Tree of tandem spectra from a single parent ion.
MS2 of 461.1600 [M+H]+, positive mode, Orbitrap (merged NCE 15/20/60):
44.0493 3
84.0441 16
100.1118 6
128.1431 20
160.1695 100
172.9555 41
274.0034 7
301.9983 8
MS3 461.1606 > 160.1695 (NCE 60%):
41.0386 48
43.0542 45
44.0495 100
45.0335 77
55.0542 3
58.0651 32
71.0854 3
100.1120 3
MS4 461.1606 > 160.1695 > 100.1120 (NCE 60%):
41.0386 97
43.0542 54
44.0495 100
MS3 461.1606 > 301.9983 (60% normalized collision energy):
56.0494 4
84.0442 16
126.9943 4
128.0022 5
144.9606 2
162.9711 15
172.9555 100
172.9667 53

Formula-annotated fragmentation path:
C21H31Cl2N2O5+ -(C12H9Cl2NO4)-> C9H22NO+ -(C3H8O)-> C6H14N+
C21H31Cl2N2O5+ -(C9H21NO)-> C12H10Cl2NO4+
formula: C21H30Cl2N2O5
name: Loxiglumide
smiles: CCCCCN(CCCOC)C(=O)C(CCC(=O)O)NC(=O)c1ccc(Cl)c(Cl)c1
